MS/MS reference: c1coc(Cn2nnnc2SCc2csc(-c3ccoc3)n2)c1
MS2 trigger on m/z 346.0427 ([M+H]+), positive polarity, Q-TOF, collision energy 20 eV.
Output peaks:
(81.0342,100);
(164.0170,13);
(195.9893,31);
(208.9972,3);
(346.0433,16)
